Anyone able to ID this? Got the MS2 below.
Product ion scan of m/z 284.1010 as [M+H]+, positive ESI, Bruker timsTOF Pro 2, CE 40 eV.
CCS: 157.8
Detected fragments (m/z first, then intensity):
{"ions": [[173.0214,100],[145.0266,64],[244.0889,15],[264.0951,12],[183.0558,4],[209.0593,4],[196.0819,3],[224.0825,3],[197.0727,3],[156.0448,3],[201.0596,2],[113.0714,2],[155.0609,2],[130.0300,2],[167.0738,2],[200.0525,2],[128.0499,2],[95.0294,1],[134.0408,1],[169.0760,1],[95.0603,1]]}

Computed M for [M+H]+: 284.1010 - 1.0073 = 283.0937
Formula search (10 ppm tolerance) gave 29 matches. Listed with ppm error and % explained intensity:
C8H18FN5OS2 +0.2 ppm, 83%
C13H12F3N3O +1.7 ppm, 86%
C11H9N9O +2.5 ppm, 79%
We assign C13H12F3N3O, which fits the MS/MS peaks best (+1.7 ppm; RDBE = 8).
Annotated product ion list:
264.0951 C13H12F2N3O+, loss of hydrogen fluoride (FH)
244.0889 C13H11FN3O+, loss of F2H2
183.0558 C11H7N2O+, loss of C2H6F3N
173.0214 C8H4F3O+, loss of C5H9N3
145.0266 C7H4F3+, loss of C6H9N3O
Explained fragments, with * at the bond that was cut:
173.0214 *C(=O)c1ccccc1C(F)(F)F
145.0266 *c1ccccc1C(F)(F)F
These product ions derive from Cc1cc(NC(=O)c2ccccc2C(F)(F)F)n(C)n1, molecular formula C13H12F3N3O.
